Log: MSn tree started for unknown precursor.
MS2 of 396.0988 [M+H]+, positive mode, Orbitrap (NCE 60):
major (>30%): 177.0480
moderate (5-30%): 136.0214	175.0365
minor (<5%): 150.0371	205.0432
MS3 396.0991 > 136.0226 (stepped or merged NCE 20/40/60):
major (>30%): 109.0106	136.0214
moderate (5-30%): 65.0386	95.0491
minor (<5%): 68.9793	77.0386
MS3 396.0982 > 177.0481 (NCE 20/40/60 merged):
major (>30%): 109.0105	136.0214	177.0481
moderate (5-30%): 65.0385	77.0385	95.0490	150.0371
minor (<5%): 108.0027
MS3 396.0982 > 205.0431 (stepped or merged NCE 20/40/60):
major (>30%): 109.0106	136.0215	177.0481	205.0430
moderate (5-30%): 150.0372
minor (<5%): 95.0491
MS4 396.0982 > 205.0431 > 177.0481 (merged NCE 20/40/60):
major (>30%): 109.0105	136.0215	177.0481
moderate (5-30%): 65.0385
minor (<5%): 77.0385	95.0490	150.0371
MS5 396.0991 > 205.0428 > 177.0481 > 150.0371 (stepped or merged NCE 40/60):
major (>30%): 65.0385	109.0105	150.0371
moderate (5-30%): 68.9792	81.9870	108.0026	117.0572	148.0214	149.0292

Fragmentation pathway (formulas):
C18H17F3N3O2S+ -(C9H8F3NO2)-> C9H9N2S+
C18H17F3N3O2S+ -(C8H8F3NO)-> C10H9N2OS+ -(CO)-> C9H9N2S+ -(CHN)-> C8H8NS+
Formula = C18H16F3N3O2S
Smiles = CN(CC(=O)NCc1ccc(OC(F)(F)F)cc1)c1nc2ccccc2s1
